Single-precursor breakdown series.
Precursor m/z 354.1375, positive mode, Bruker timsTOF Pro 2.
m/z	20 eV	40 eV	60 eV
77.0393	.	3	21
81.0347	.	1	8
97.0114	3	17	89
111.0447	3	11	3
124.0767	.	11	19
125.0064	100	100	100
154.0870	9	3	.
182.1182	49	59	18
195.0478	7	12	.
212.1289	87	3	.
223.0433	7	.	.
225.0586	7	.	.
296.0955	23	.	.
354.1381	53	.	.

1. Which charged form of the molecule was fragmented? [M+H]+
2. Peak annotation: 296.0955 C14H18NO4S+; 212.1289 C11H18NO3+; 195.0478 C10H11O2S+; 182.1182 C10H16NO2+; 125.0064 C6H5OS+; 124.0767 C7H10NO+; 111.0447 C6H7O2+; 97.0114 C5H5S+
3. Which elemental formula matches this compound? C17H23NO5S
4. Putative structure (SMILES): CC1COCCN1C(=O)C1(S(=O)(=O)c2ccccc2)CCOCC1
5. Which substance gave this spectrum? (3R)-4-[4-(benzenesulfonyl)oxane-4-carbonyl]-3-methylmorpholine
